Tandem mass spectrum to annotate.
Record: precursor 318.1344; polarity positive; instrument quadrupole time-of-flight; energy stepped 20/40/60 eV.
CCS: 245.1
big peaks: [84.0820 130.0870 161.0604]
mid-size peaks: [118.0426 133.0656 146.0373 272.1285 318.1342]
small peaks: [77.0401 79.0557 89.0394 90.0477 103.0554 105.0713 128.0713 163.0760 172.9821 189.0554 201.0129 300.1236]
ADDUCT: [M+H]+
FORMULA: C17H19NO5
SMILES: COc1ccc2c(CC(=O)N3CCCCC3C(=O)O)coc2c1
